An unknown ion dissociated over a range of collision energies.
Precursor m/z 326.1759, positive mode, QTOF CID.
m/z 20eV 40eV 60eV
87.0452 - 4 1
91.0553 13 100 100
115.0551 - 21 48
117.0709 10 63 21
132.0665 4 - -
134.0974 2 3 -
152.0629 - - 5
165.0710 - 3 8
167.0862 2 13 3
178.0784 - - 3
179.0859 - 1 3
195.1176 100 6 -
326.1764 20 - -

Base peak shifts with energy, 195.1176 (C15H15+) first, then 91.0553 (C7H7+) at the top of the ramp.
1. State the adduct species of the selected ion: [M+H]+
2. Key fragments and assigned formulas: 195.1176 C15H15+; 167.0862 C13H11+; 117.0709 C9H9+; 115.0551 C9H7+; 91.0553 C7H7+
3. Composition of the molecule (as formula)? C20H23NO3
4. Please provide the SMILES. O1CCOCC1C(=O)NC(C)C(c1ccccc1)c1ccccc1
